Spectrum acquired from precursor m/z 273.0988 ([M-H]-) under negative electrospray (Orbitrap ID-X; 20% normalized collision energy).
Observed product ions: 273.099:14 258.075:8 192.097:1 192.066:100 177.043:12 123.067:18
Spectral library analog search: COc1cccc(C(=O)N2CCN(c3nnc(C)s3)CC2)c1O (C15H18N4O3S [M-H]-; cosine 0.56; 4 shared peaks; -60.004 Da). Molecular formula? C13H14N4O3. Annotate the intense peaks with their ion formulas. 258.075 C12H10N4O3-, 192.066 C10H10NO3-, 123.067 C5H7N4-. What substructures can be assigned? amide; phenol; methoxy; benzene ring. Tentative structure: COc1ccc(O)c(C(=O)N2CCn3cnnc3C2)c1.
